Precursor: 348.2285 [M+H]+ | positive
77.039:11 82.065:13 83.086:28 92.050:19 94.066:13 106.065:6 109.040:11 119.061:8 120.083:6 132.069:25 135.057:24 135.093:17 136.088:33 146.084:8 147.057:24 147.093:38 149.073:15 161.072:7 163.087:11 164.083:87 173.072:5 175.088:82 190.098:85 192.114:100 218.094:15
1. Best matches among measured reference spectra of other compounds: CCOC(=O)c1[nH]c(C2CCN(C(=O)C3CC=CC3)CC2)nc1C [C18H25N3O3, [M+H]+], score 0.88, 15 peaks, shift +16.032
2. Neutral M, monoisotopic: 347.2209
3. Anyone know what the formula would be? C19H29N3O3
4. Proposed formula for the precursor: C19H30N3O3+
5. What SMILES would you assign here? CCOC(=O)c1[nH]c(C2CCN(C(=O)C(C)(C)C3CC3)CC2)nc1C
6. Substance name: ethyl 2-[1-(2-cyclopropyl-2-methylpropanoyl)piperidin-4-yl]-4-methyl-1H-imidazole-5-carboxylate
7. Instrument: Bruker timsTOF Pro 2
8. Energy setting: 60 eV
9. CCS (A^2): 185.9
